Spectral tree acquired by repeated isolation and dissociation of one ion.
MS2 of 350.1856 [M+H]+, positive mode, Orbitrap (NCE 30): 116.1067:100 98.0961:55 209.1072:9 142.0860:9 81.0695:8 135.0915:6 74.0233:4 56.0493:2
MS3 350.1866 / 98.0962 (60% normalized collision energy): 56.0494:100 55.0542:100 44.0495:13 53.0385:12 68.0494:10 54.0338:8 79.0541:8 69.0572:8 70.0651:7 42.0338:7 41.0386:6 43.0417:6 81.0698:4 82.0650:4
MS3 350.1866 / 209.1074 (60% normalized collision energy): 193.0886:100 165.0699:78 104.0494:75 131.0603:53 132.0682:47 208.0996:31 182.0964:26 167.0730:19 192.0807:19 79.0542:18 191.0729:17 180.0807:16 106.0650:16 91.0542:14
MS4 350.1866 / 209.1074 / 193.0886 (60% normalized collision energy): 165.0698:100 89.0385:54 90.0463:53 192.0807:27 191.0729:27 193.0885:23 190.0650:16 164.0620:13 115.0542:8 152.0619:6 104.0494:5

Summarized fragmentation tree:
C21H24N3O2+, minus C15H12N2O2 gives C6H12N+
C21H24N3O2+, minus C7H11NO2 gives C14H13N2+, minus H2N gives C14H11N+
formula	C21H23N3O2
name	rac-(2R,5S)-5-hydroxy-2-methyl-N-(2-phenyl-1H-indol-3-yl)piperidine-1-carboxamide
smiles	CC1CCC(O)CN1C(=O)Nc1c(-c2ccccc2)[nH]c2ccccc12
